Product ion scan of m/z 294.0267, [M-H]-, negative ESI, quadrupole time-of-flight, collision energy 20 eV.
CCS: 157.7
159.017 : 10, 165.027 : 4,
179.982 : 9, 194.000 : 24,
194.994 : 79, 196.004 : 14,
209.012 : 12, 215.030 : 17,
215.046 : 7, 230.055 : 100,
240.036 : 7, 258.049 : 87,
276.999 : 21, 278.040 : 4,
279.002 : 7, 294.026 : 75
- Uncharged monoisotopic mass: 295.0335
- Molecular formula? C10H9ClF3N3O2
- Assign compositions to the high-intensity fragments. 276.999 C10H5ClF3N2O2-, 258.049 C10H7F3N3O2-, 230.055 C9H7F3N3O-, 209.012 C9H6ClN2O2-, 194.994 C6H3ClF3N2-, 194.000 C9H5ClNO2-, 179.982 C6H2ClF3N-, 159.017 C6H2F3N2-
- Candidate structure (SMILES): N1(c2ncc(C(F)(F)F)cc2Cl)CC(O)(C(N)=O)C1
